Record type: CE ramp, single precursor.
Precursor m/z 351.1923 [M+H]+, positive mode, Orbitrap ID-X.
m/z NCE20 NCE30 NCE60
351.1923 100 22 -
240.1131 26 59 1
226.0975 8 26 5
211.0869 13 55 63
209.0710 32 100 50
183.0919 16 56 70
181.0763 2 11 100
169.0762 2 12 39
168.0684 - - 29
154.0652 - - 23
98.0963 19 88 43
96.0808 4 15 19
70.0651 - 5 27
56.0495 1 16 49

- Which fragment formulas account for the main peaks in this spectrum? 98.0963 C6H12N+, 96.0808 C6H10N+, 70.0651 C4H8N+, 56.0495 C3H6N+
- Give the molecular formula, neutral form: C19H22N6O
- Deduced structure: c1cnc2ccc(-n3nnc(C(=O)N4CCC(C)(CN)C4)c3C)cc2c1
